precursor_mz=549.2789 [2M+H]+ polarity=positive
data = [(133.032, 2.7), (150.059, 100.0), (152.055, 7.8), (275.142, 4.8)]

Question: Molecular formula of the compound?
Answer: C12H22N2O3S
Question: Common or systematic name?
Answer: 3-cyclohexyl-1-(1,1-dioxo-1lambda6-thian-3-yl)urea
Question: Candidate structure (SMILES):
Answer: O=C(NC1CCCCC1)NC1CCCS(=O)(=O)C1
Question: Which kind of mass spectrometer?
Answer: Bruker timsTOF Pro 2
Question: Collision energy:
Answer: 40 eV
Question: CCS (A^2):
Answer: 239.0
